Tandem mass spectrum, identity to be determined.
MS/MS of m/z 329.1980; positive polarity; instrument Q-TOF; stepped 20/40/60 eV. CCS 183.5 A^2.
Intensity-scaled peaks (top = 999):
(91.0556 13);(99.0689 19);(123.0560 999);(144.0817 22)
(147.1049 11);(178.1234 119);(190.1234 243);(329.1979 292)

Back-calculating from [M+H]+, 329.1980 - 1.0073 yields a neutral mass of 328.1907 Da.
30 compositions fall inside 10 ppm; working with C18H24N4O2 (+2.4 ppm; RDBE 9).
Can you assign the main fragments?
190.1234 C12H16NO+, loss of C6H9N3O
178.1234 C11H16NO+, loss of C7H9N3O
123.0560 C6H7N2O+, loss of C12H18N2O
Which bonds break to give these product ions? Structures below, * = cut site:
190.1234 *CC1OCCN(C)C1c1ccccc1
178.1234 *C1OCCN(C)C1c1ccccc1
123.0560 *C(=O)c1cn(C)nc1C
The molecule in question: 1,3-dimethyl-N-{[(2S,3S)-4-methyl-3-phenylmorpholin-2-yl]methyl}-1H-pyrazole-4-carboxamide (C18H24N4O2), SMILES Cc1nn(C)cc1C(=O)NCC1OCCN(C)C1c1ccccc1.
